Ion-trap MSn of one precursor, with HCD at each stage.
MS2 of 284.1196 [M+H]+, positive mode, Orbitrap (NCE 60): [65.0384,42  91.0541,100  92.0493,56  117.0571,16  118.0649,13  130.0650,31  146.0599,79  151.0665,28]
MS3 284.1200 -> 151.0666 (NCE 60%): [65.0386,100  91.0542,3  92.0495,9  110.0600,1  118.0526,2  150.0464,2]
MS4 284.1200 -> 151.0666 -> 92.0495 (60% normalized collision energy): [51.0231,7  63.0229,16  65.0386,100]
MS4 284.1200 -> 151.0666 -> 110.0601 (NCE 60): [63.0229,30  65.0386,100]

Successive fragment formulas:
C16H15FN3O+ -(C8H7NO)-> C8H8FN2+ -(C2H2FN)-> C6H6N+
Formula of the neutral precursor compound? C16H14FN3O
Structure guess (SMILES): Cc1ccccc1-n1c(CF)nc2ccc(N)cc2c1=O
Chemical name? afloqualone
